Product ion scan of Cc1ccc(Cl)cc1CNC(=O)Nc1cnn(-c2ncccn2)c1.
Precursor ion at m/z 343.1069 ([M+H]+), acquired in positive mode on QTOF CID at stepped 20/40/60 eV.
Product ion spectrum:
peak_mz	RelativeIntensity	Annotation
188.057	100	C8H6N5O+
343.107	52	C16H16ClN6O+
139.031	24	C8H8Cl+
121.065	14
106.040	12
79.030	10	C4H3N2+
163.113	9
161.046	9
108.056	7
133.052	7
132.056	7
103.055	6	C8H7+
77.040	4	C6H5+
162.078	4	C7H8N5+
118.053	3
105.045	3
117.045	3
135.067	3
Ion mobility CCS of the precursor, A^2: 184.1
